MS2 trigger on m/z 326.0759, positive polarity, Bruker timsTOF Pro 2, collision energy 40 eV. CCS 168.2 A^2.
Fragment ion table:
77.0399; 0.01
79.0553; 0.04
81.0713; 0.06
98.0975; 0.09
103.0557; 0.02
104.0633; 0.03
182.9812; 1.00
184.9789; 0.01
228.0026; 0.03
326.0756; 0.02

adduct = [M+H]+
formula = C15H20BrNO2
smiles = Cc1c(Br)cccc1CC(=O)N1CCC(O)C1(C)C
